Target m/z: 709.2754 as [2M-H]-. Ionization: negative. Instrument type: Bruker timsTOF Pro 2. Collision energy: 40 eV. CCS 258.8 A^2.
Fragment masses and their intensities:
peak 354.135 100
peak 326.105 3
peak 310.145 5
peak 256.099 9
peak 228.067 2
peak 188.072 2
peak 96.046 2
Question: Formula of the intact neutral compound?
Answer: C20H21NO5
Question: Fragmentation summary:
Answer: 354.135 C20H20NO5-; 326.105 C18H16NO5-; 310.145 C19H20NO3-; 256.099 C15H14NO3-
Question: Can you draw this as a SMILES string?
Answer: CCOc1ccccc1Oc1ccccc1C(=O)N1CCC(C(=O)O)C1
